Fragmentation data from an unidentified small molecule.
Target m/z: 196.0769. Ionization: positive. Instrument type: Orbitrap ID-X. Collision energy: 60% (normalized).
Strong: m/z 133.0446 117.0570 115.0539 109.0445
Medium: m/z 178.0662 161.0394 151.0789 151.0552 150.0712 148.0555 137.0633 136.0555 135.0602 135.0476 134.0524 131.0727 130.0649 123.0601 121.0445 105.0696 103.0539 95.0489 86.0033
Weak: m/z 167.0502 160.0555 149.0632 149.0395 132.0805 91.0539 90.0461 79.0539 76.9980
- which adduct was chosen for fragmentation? [M+H]+
- What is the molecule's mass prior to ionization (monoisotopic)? 195.0696
- Fragment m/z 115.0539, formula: C9H7+
- Marker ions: 109.0445 = fluorobenzyl
- what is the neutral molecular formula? C10H10FNO2
- Can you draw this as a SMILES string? O=C(O)c1cc(F)cc2c1CNCC2
